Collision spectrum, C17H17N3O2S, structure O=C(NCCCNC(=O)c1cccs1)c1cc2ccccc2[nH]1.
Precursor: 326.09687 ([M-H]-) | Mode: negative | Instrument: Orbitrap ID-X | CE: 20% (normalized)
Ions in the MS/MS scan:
mass         Abundance
-------------------------
41.99838     6
199.08776    3
242.09356    30
326.09695    100
